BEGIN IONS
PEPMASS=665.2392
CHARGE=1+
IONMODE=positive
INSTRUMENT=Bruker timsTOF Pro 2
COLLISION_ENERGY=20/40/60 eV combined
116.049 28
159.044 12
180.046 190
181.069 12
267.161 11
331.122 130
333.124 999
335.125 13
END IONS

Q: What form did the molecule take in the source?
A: [2M+H]+
Q: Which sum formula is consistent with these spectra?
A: C15H16F4N2O2
Q: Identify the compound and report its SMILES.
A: CC(=O)Nc1ccc(F)c(C(=O)N2CCCC(C(F)(F)F)C2)c1
